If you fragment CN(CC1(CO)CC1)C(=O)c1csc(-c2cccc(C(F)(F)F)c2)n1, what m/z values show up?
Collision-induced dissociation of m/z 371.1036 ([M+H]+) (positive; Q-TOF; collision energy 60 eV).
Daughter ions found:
84.976 [59]
145.027 [49] C7H4F3+
159.014 [46] C9H5NS+
184.037 [322]
188.998 [65]
196.038 [103]
200.999 [92]
208.004 [199]
228.010 [999] C10H5F3NS+
256.005 [768] C11H5F3NOS+
269.036 [47] C12H8F3N2S+
274.015 [42]
